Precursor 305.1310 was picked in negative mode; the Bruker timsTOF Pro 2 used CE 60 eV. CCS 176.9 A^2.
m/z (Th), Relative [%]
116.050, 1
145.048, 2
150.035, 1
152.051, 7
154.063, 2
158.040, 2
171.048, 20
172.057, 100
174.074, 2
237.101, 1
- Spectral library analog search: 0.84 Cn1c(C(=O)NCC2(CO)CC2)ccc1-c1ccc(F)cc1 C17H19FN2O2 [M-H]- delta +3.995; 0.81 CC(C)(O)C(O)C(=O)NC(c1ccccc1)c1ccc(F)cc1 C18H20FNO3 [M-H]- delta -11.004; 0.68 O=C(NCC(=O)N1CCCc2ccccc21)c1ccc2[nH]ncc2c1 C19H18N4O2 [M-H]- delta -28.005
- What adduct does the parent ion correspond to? [M-H]-
- Which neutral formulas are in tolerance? C16H19FN2O3 (+1.0 ppm), C10H21F3N2O5 (-6.5 ppm), C24H18 (-8.4 ppm); 32 CHNOPSFCl formulas within 10 ppm
- Formula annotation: C16H19FN2O3
- Assigned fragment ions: 172.057 C11H7FN-
- Chemical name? N-(1,3-dihydroxy-2-methylpropan-2-yl)-5-(4-fluorophenyl)-1-methyl-1H-pyrrole-2-carboxamide
- Which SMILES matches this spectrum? Cn1c(C(=O)NC(C)(CO)CO)ccc1-c1ccc(F)cc1
